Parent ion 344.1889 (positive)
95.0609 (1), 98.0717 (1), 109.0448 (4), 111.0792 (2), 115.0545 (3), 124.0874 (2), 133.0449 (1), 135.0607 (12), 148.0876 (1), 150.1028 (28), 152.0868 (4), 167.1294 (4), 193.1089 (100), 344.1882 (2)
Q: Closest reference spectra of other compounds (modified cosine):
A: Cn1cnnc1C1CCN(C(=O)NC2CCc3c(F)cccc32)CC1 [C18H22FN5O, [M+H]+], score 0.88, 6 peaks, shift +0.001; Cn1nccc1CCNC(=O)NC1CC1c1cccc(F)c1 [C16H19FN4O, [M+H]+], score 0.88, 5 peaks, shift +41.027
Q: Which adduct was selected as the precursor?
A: [M+H]+
Q: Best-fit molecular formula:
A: C18H22FN5O
Q: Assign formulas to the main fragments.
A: 193.1089 C9H13N4O+; 167.1294 C8H15N4+; 152.0868 C9H11FN+; 150.1028 C8H12N3+; 135.0607 C9H8F+; 115.0545 C9H7+; 109.0448 C7H6F+
Q: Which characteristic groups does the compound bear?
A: urea, benzene ring, aryl fluoride
Q: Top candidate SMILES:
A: CCc1nc2n(n1)CC(NC(=O)NC1CC1c1cccc(F)c1)CC2
Q: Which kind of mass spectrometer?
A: Bruker timsTOF Pro 2
Q: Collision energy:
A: 40 eV
Q: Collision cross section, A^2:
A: 183.3
